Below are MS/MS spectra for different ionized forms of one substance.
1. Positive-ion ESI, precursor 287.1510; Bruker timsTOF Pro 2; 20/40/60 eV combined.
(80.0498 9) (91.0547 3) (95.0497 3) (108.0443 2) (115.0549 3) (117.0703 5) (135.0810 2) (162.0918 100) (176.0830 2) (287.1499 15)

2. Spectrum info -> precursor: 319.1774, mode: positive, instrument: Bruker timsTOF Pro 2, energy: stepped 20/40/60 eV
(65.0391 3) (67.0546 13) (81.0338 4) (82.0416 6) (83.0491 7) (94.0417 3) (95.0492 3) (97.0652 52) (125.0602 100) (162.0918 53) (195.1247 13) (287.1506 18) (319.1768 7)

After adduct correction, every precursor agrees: 318.1699 from 287.1510 as [M+H-CH3OH]+; 318.1701 from 319.1774 as [M+H]+.
Molecular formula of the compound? C16H22N4O3. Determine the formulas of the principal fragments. from the [M+H-CH3OH]+ precursor, 162.0918 C10H12NO+; 95.0497 C6H7O+; 80.0498 C5H6N+. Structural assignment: COCc1ccc(CN2CCC(n3ccc(NC(C)=O)n3)C2)o1.
